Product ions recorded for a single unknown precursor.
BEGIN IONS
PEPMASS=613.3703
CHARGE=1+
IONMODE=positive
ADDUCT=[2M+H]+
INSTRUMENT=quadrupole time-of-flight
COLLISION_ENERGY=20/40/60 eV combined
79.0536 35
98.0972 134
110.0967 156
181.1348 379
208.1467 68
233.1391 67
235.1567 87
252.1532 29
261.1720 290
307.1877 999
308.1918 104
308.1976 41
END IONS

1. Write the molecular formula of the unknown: C14H22N6O2
2. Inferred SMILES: c1(CNC2CCCCC2n2cc(CO)nn2)nc(CC)no1
